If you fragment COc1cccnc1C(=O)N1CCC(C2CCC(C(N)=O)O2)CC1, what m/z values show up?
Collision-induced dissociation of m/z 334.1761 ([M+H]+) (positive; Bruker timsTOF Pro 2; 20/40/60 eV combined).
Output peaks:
# major
78.0345 [C5H4N+] / 108.0447 [C6H6NO+] / 136.0395 [C7H6NO2+] / 334.1769 [C17H24N3O4+]
# moderate
181.1337 [C10H17N2O+] / 289.1552 [C16H21N2O3+]
# minor
165.0664 [C8H9N2O2+] / 185.0717 [C11H9N2O+]
Collision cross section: 173.7
